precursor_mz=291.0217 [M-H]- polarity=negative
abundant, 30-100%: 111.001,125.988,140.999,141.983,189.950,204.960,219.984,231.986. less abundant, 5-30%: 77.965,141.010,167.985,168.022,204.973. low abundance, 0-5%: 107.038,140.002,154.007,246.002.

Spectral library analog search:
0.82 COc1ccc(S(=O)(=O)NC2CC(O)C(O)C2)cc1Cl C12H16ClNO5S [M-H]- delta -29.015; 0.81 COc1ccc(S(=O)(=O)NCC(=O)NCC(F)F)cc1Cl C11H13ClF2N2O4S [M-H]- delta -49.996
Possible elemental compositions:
C10H19Cl2FS2 (+0.2 ppm), C10H13ClN2O4S (+1.8 ppm), C7H12Cl2F2N4O2 (-5.3 ppm), C10H10ClFN2O5 (+9.4 ppm); 70 CHNOPSFCl formulas within 10 ppm
Give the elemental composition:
C10H13ClN2O4S
Identify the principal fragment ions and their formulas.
231.986 C8H7ClNO3S-, 219.984 C7H7ClNO3S-, 204.973 C7H6ClO3S-, 111.001 C6H4Cl-, 77.965 NO2S-
Elucidated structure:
COc1ccc(S(=O)(=O)NC(C)C(N)=O)cc1Cl
Instrument:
Bruker timsTOF Pro 2
Collision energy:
40 eV
CCS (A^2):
162.6
